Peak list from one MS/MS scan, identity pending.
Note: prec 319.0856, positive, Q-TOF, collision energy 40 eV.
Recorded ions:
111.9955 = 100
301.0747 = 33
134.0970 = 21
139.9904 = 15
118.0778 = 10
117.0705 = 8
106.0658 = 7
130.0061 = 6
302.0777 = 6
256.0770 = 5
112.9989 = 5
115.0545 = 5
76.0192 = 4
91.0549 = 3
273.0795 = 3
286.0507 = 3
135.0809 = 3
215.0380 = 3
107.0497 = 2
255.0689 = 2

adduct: [M+H]+
formula: C16H15ClN2O3
smiles: CC(C)(C(=O)O)c1ccc(NC(=O)c2ccc(Cl)cn2)cc1
